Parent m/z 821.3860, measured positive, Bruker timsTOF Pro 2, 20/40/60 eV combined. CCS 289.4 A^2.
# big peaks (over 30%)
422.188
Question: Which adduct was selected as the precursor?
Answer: [2M+Na]+
Question: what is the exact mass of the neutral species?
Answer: 399.1980
Question: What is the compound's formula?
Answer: C22H29N3O2S
